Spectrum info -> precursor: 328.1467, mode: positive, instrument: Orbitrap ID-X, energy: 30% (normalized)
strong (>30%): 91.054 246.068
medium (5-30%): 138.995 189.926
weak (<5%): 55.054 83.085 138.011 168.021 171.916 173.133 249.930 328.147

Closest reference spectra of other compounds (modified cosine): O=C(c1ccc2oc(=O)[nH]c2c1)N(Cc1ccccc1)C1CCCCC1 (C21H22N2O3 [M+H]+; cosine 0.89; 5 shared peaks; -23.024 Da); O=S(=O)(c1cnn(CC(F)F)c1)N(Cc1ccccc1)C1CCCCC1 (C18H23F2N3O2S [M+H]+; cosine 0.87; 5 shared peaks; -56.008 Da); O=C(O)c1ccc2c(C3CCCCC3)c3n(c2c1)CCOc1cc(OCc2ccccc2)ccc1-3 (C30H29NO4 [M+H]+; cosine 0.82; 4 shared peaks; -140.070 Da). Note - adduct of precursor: [M+H]+. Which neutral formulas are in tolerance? C20H22ClNO (+1.3 ppm), C10H20ClF2N7O (+2.5 ppm), C12H26ClN3O3S (+3.3 ppm), C12H20F3N3O4 (-3.6 ppm); 21 CHNOPSFCl formulas within 5 ppm. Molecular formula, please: C20H22ClNO. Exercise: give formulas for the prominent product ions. 246.068 C14H13ClNO+, 138.995 C7H4ClO+, 91.054 C7H7+. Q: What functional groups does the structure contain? amide; benzene ring; aryl chloride. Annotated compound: FPS-ZM1. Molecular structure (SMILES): O=C(c1ccc(Cl)cc1)N(Cc1ccccc1)C1CCCCC1.
